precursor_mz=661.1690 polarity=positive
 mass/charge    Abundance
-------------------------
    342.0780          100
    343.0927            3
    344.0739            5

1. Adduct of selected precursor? [2M+Na]+
2. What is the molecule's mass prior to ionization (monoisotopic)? 319.0890
3. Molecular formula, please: C13H18FNO5S
4. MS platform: Bruker timsTOF Pro 2
5. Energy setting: 20 eV
6. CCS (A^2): 250.1
